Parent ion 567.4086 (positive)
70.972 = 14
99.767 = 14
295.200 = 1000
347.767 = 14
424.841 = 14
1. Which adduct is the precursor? [2M+Na]+
2. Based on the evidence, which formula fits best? C14H28N2O3
3. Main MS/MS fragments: 295.200 C14H28N2NaO3+
4. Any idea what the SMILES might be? CCOCC(=O)N1CCN(CC(O)C(C)(C)C)CC1
5. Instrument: Bruker timsTOF Pro 2
6. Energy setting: 20 eV
7. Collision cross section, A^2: 271.1
